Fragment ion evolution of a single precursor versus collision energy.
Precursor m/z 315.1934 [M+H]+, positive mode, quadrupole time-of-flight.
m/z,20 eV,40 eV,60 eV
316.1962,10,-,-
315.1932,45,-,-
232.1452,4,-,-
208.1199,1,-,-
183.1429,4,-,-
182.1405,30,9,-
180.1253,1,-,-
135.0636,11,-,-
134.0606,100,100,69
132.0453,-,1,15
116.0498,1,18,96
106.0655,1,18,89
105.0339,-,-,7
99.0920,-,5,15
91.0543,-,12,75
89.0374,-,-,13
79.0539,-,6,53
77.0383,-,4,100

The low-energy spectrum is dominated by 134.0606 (C8H8NO+), the high-energy spectrum by 77.0383 (C6H5+).
Empirical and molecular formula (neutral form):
C16H22N6O
Structure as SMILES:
CNc1ccccc1C(=O)N1CCN(Cc2n[nH]c(C)n2)CC1
